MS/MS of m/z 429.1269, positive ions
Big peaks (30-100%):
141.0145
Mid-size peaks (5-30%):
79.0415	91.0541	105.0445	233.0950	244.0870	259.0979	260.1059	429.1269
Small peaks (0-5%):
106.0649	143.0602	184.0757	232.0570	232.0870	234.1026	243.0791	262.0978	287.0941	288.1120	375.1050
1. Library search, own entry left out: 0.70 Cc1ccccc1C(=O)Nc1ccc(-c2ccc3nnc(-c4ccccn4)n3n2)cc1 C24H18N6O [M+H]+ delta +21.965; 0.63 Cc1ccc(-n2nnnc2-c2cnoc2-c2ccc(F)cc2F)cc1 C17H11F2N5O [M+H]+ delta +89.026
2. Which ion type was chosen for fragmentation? [M+H]+
3. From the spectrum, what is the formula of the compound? C23H14F2N6O
4. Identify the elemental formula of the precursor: C23H15F2N6O+
5. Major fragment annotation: 232.0570 C13H8F2NO+; 141.0145 C7H3F2O+
6. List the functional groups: amide, benzene ring, pyridine, aryl fluoride
7. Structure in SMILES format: O=C(Nc1cccc(-c2ccc3nnc(-c4ccncc4)n3n2)c1)c1c(F)cccc1F
8. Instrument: Orbitrap ID-X
9. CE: NCE 60
